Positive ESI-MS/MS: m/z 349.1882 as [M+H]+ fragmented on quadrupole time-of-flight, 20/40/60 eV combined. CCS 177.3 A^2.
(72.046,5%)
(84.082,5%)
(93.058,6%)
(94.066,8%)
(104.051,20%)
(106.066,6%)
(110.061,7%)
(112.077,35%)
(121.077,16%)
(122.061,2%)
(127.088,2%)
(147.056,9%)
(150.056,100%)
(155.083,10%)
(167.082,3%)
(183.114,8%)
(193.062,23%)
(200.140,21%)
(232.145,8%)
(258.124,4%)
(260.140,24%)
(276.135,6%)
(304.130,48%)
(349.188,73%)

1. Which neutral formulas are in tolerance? C17H24N4O4 (+3.4 ppm), C18H25FN4S (+7.3 ppm), C17H27ClF2N2O (+8.4 ppm), C13H26FN6O2P (-8.5 ppm); 39 CHNOPSFCl formulas within 10 ppm
2. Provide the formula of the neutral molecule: C17H24N4O4
3. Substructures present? carboxylic acid; amide; urea; pyridine; piperidine
4. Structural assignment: CN(C)C(=O)N1CCC(C(=O)NC(Cc2ccncc2)C(=O)O)CC1
